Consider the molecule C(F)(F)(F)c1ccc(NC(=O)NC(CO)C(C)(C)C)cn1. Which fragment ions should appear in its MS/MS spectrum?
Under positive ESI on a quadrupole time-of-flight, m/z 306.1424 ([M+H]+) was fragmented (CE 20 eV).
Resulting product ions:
+++ [> 30 %]: [189.028 [C7H4F3N2O+] / 306.143 [C13H19F3N3O2+] / 118.123 [C6H16NO+]]
++ [5–30 %]: [163.049 [C6H6F3N2+]]
+ [≤ 5 %]: [143.042 / 83.085 [C6H11+]]
Ion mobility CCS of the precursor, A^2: 170.7
